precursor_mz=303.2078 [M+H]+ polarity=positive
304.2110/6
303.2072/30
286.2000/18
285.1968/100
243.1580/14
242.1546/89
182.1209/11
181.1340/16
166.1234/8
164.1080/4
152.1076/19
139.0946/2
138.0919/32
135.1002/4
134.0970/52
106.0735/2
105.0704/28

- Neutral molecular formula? C18H26N2O2
- For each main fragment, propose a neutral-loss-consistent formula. 285.1968 C18H25N2O+; 242.1546 C16H20NO+; 181.1340 C10H17N2O+; 166.1234 C10H16NO+; 152.1076 C9H14NO+; 138.0919 C8H12NO+; 134.0970 C9H12N+; 105.0704 C8H9+
- Neutral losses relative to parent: H2O (water) to 285.1968
- Substructures: amide, alcohol, tertiary amine, benzene ring, piperidine
- 2D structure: CC(NC(=O)C1(C2(O)CCN(C)CC2)CC1)c1ccccc1
- Which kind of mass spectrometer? Bruker timsTOF Pro 2
- Energy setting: 20 eV
- CCS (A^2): 171.7
